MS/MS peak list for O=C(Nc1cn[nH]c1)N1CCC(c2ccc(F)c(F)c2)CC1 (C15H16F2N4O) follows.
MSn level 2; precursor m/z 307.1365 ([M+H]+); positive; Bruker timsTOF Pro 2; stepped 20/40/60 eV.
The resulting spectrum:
mz,intensity,formula
307.138,999,C15H17F2N4O+
224.089,283,C12H12F2NO+
198.110,597,C11H14F2N+
181.083,218,C11H11F2+
153.052,225,C9H7F2+
141.053,82,C8H7F2+
133.046,81,
127.036,532,C7H5F2+
Collision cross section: 176.9
